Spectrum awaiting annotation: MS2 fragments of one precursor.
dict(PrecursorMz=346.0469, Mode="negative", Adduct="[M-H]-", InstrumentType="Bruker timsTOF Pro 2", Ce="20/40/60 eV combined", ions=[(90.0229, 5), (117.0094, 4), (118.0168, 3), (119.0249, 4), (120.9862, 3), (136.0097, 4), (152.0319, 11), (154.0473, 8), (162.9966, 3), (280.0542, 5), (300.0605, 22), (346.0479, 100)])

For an [M-H]- ion, the uncharged species has mass 346.0469 + 1.0073 = 347.0542 Da.
Candidates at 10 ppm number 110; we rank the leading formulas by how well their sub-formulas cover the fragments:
C16H11F2N3O2S +0.5 ppm, 100%
C10H13N5O7S +1.8 ppm, 100%
C11H9N9O3S -2.1 ppm, 100%
Both C16H11F2N3O2S and C10H13N5O7S annotate the same product ions, yet the formula is C16H11F2N3O2S (+0.5 ppm, RDBE 12).
Given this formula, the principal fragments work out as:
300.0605 C15H8F2N3O2-, loss of CH2S
280.0542 C15H10N3OS-, loss of CF2O
154.0473 C8H6F2N-, loss of C8H4N2O2S
152.0319 C8H4F2N-, loss of C8H6N2O2S
90.0229 C5H2N2-, loss of C11H8F2NO2S
Putative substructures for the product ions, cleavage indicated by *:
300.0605 *c1[nH]c(=O)c(C(=O)N2CCc3c(F)cc(F)cc32)cc1C#N
154.0473 *N1CCc2c(F)cc(F)cc21
152.0319 *N1CCc2c(F)cc(F)cc21
Identified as C(=O)(c1cc(C#N)c(SC)[nH]c1=O)N1CCc2c(F)cc(F)cc21 (molecular formula C16H11F2N3O2S).
